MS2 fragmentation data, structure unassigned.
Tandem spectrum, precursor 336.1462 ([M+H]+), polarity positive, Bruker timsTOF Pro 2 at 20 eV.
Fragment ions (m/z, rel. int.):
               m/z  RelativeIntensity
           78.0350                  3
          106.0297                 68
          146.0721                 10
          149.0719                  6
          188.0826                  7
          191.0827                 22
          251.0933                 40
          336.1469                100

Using [M+H]+, the arithmetic 336.1462 - 1.0073 gives 335.1389 Da for M.
Formula: C18H17N5O2, +2.1 ppm, RDBE 13 (one of 50 candidates at 10 ppm).
Product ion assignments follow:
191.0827 C10H11N2O2+, loss of C8H7N3
188.0826 C10H10N3O+, loss of C8H8N2O
149.0719 C8H9N2O+, loss of C10H9N3O
146.0721 C8H8N3+, loss of C10H10N2O2
106.0297 C6H4NO+, loss of C12H14N4O
Pieces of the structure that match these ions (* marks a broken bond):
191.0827 *C1COCCN1C(=O)c1cccnc1
188.0826 *OCC(*)c1ncnn1-c1ccccc1
149.0719 *CCN(*)C(=O)c1cccnc1
146.0721 *c1ncnn1-c1ccccc1
The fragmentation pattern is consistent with O=C(c1cccnc1)N1CCOCC1c1ncnn1-c1ccccc1, formula C18H17N5O2.
Stereochemistry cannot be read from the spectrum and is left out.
